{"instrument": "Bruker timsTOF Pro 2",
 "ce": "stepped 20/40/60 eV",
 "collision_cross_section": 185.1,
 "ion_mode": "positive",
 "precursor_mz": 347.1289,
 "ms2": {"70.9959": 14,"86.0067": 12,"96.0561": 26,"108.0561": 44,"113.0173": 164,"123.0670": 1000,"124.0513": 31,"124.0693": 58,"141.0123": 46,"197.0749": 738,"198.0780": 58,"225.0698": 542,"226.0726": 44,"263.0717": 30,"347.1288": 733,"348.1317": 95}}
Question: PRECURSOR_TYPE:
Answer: [M+H]+
Question: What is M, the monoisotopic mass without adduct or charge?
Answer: 346.1212
Question: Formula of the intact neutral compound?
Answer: C15H18N6O2S
Question: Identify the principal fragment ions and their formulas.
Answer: 197.0749 C9H13N2OS+, 141.0123 C5H5N2OS+, 123.0670 C5H7N4+, 113.0173 C4H5N2S+
Question: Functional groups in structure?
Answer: amide, pyrazole, thiazole
Question: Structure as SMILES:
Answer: n1oc(Cc2csc(NC(=O)C(C)(C)C)n2)nc1-c1ccnn1C
